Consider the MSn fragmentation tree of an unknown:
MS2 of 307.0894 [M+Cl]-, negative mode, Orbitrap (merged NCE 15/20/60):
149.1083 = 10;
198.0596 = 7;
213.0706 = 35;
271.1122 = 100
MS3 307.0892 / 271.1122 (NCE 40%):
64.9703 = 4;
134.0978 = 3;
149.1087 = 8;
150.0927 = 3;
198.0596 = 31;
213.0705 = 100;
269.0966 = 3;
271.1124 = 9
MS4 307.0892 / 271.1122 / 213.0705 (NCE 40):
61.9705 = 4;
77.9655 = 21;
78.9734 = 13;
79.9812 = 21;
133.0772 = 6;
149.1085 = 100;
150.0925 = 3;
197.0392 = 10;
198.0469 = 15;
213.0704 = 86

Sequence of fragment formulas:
C12H20ClN2O3S-, minus ClH gives C12H19N2O3S-, minus C3H6O gives C9H13N2O2S-
Formula	C12H20N2O3S
Smiles	CC(O)CNS(=O)(=O)c1ccc(C(C)(C)C)nc1
